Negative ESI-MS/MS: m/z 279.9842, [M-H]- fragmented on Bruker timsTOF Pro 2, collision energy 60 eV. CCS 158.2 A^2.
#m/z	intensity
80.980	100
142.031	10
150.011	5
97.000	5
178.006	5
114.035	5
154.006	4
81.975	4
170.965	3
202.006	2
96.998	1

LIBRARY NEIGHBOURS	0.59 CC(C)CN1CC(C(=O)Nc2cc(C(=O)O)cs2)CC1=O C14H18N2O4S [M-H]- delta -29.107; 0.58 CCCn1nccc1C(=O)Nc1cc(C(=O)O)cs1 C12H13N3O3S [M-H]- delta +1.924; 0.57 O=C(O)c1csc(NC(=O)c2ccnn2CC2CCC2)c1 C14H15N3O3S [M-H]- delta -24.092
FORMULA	C12H8ClNO3S
GROUPS	carboxylic acid, amide, benzene ring, thiophene, aryl chloride
SMILES	O=C(O)c1csc(NC(=O)c2ccc(Cl)cc2)c1
